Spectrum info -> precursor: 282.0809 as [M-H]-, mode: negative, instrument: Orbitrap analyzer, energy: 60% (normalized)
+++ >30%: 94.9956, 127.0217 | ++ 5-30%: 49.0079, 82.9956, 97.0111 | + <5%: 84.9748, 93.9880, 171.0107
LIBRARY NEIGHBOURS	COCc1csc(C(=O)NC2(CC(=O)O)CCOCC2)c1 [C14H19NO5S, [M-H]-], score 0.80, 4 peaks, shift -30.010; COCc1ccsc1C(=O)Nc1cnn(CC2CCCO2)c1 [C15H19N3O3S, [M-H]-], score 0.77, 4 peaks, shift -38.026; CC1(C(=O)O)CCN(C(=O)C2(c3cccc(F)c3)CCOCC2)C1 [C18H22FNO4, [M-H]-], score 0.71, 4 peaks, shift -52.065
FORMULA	C13H17NO4S
FRAGMENTS	127.0217 C6H7OS-; 97.0111 C5H5S-; 94.9956 C5H3S-
RDBE	6
SMILES	COCc1ccsc1C(=O)N1CCCC(C(=O)O)C1
